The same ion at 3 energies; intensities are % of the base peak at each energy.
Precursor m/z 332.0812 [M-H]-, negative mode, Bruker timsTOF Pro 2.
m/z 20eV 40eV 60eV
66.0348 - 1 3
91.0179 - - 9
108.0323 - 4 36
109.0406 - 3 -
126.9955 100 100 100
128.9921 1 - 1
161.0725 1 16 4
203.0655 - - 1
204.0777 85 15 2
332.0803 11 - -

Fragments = 204.0777 C10H10N3O2-, 161.0725 C9H9N2O-, 126.9955 C6H4ClO-
Formula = C16H16ClN3O3
Smiles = NC(=O)c1c[nH]c(C(=O)N2CCC(Oc3cccc(Cl)c3)C2)c1
